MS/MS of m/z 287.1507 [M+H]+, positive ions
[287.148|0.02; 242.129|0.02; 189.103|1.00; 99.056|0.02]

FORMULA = C15H18N4O2
SMILES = CCc1noc(C(C)Nc2ccc3c(c2)NC(=O)CC3)n1
NAME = 7-{[1-(3-ethyl-1,2,4-oxadiazol-5-yl)ethyl]amino}-1,2,3,4-tetrahydroquinolin-2-one
INSTRUMENT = Bruker timsTOF Pro 2
COLLISION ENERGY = 20 eV
CCS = 175.7
